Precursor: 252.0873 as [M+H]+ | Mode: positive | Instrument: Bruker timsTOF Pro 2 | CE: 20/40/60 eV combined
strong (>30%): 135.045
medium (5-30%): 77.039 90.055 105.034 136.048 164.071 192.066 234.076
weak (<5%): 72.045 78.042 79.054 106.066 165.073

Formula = C12H13NO5
Smiles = O=C(O)CCNC(=O)Cc1ccc2c(c1)OCO2
Name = 3-[2-(1,3-dioxaindan-5-yl)acetamido]propanoic acid
